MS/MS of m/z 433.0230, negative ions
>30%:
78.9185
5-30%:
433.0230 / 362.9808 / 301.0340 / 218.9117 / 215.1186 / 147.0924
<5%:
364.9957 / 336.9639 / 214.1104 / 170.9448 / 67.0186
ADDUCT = [M-H]-
FORMULA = C19H19BrN2O3S
GROUPS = amide, aniline nitrogen, sulfonamide, benzene ring, aryl bromide
SMILES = O=C(C1CC1)N1CCCc2ccc(NS(=O)(=O)c3ccc(Br)cc3)cc21
INSTRUMENT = Orbitrap ID-X
COLLISION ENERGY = NCE 60
